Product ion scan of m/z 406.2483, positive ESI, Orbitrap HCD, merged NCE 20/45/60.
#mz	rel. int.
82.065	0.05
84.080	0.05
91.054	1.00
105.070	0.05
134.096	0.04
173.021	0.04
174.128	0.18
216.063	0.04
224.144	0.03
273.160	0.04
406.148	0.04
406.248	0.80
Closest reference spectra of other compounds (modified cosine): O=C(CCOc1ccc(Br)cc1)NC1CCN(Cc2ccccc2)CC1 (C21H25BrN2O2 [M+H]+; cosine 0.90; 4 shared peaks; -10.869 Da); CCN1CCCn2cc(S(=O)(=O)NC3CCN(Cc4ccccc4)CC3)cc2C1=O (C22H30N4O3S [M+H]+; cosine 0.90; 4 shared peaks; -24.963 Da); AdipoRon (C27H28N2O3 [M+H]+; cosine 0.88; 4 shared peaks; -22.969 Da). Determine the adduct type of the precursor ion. [M+H]+. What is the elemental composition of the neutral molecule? C25H31N3O2. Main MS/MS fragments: 174.128 C12H16N+, 105.070 C8H9+, 91.054 C7H7+. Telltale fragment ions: 91.054 = benzyl/tropylium; 84.080 = tetrahydropyridinium (piperidine type). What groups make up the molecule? amide, lactam, tertiary amine, benzene ring, piperidine. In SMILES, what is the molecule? C(CN1CC(C(=O)NC2CCN(Cc3ccccc3)CC2)CC1=O)c1ccccc1. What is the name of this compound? N-(1-BENZYLPIPERIDIN-4-YL)-5-OXO-1-(2-PHENYLETHYL)PYRROLIDINE-3-CARBOXAMIDE.
